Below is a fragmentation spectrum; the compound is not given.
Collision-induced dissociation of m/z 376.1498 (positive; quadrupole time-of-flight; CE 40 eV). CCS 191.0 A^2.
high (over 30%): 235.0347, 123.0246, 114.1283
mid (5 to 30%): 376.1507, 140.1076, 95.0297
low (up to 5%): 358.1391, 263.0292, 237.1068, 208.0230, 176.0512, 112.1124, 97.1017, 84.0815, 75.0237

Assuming [M+H]+, what neutral mass results? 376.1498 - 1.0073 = 375.1425 Da.
Accurate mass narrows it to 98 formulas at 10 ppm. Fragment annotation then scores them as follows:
C17H27FNO3PS -2.1 ppm, 97%
C19H22FN3O2S +2.3 ppm, 100%
C11H18FN9O5 +2.7 ppm, 100%
C18H24ClF2NO3 +3.3 ppm, 98%
C17H24F2NO4P +3.8 ppm, 99%
Same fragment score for C19H22FN3O2S and C11H18FN9O5; reported formula C19H22FN3O2S (error +2.3 ppm, RDBE 10).
Peak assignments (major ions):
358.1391 C19H21FN3OS+, loss of water (H2O)
235.0347 C11H8FN2OS+, loss of C8H15NO
140.1076 C8H14NO+, loss of C11H9FN2OS
123.0246 C7H4FO+, loss of C12H19N3OS
114.1283 C7H16N+, loss of C12H7FN2O2S
112.1124 C7H14N+, loss of C12H9FN2O2S
95.0297 C6H4F+, loss of C13H19N3O2S
Possible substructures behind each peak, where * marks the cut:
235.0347 *Cc1csc(NC(=O)c2ccccc2F)n1
140.1076 *C(=O)N1CCCCCCC1
123.0246 *C(=O)c1ccccc1F
114.1283 *N1CCCCCCC1
What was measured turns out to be O=C(Nc1nc(CC(=O)N2CCCCCCC2)cs1)c1ccccc1F, i.e. C19H22FN3O2S.
